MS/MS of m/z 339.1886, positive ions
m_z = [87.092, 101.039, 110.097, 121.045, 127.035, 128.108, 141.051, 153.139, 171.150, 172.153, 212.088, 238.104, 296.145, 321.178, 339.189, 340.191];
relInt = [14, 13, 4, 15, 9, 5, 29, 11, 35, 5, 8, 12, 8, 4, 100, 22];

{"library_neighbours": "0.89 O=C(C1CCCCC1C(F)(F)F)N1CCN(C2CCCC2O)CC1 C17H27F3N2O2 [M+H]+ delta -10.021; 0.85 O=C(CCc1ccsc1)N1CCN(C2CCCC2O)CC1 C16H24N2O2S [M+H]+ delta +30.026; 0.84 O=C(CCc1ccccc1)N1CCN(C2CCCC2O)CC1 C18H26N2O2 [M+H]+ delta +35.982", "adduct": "[M+H]+", "candidate_formulas": "C15H25F3N2O3 (-1.2 ppm), C18H24F2N2O2 (+2.2 ppm), C13H24F6N2O (+6.0 ppm), C17H26N2O5 (-8.4 ppm), C17H32ClFOS (-9.8 ppm); 34 CHNOPSFCl formulas within 10 ppm", "formula": "C18H24F2N2O2", "precursor_ion": "C18H25F2N2O2+", "smiles": "O=C(CCc1cc(F)ccc1F)N1CCN(C2CCCC2O)CC1", "instrument": "Bruker timsTOF Pro 2", "collision_energy": "stepped 20/40/60 eV", "ccs": "174.5"}
